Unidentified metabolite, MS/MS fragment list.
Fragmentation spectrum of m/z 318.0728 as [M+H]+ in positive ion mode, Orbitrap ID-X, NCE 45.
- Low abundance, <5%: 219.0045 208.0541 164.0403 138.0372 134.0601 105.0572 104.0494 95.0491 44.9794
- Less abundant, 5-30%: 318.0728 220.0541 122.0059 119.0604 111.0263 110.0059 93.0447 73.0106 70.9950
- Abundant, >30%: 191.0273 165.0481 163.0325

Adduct [M+H]+ -> M = 318.0728 - 1.0073 = 317.0655 Da
With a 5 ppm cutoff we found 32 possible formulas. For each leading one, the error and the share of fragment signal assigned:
C15H15N3OS2 -0.4 ppm, 100%
C7H17ClFN7S2 -1.3 ppm, 81%
C12H13F2N3O3S +3.0 ppm, 99%
C12H16FN3O2S2 -4.0 ppm, 99%
C15H15N3OS2 accounts for the largest share of fragment intensity and is selected (-0.4 ppm, RDBE 10).
The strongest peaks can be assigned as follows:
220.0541 C10H10N3OS+, loss of C5H6S
219.0045 C10H7N2S2+, loss of C5H9NO
191.0273 C9H7N2OS+, loss of C6H9NS
165.0481 C8H9N2S+, loss of C7H7NOS
163.0325 C8H7N2S+, loss of C7H9NOS
111.0263 C6H7S+, loss of C9H9N3OS
110.0059 C5H4NS+, loss of C10H12N2OS
Substructure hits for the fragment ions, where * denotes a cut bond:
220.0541 *CNC(=O)c1sc(-n2cccc2)nc1C
191.0273 *C(=O)c1sc(-n2cccc2)nc1C
165.0481 *c1sc(-n2cccc2)nc1C
163.0325 *c1sc(-n2cccc2)nc1C
All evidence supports C15H15N3OS2 with the connectivity Cc1nc(-n2cccc2)sc1C(=O)NCCc1ccsc1.
